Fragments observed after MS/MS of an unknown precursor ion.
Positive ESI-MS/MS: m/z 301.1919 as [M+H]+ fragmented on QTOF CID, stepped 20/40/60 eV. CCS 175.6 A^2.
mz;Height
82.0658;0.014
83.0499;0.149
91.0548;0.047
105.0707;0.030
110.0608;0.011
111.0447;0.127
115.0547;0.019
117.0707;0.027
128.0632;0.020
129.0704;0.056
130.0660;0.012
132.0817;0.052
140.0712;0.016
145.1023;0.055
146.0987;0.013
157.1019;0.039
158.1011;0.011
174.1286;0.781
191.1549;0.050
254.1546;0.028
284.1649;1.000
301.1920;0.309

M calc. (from [M+H]+): 301.1919 - 1.0073 = 300.1846 Da
Filtering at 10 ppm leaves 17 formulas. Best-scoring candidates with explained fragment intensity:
C9H26FN6O2P +2.4 ppm, 80%
C18H24N2O2 +2.8 ppm, 99%
C8H22F2N8O2 +4.1 ppm, 83%
C11H21FN8O +8.0 ppm, 91%
Looks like C18H24N2O2 is the answer: fragments fit, +2.8 ppm, RDBE 8.
Product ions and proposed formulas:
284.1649 C18H22NO2+, loss of ammonia (H3N)
174.1286 C12H16N+, loss of C6H9NO2
145.1023 C11H13+, loss of C7H12N2O2
132.0817 C9H10N+, loss of C9H15NO2
129.0704 C10H9+, loss of C8H16N2O2
111.0447 C6H7O2+, loss of C12H18N2
83.0499 C5H7O+, loss of C13H18N2O
Assigned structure C1(C(=O)N2CCC(CN)(c3ccccc3)CC2)C2COCC21; molecular formula C18H24N2O2.
